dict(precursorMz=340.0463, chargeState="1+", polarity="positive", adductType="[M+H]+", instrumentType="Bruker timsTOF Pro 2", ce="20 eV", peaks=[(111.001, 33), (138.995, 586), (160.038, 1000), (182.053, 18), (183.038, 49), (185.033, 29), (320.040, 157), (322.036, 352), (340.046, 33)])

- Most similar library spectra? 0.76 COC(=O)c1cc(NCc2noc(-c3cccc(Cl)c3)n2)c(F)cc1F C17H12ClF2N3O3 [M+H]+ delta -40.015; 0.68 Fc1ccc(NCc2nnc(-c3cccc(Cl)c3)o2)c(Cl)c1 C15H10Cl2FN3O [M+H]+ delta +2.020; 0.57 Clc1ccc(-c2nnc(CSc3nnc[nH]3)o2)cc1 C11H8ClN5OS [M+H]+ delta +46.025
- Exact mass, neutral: 339.0386
- Molecular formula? C15H9ClF3N3O
- Major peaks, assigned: 322.036 C15H8ClF3N3+; 320.040 C15H9ClF2N3O+; 160.038 C7H5F3N+
- Enter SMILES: Fc1ccc(NCc2noc(-c3cccc(Cl)c3)n2)c(F)c1F
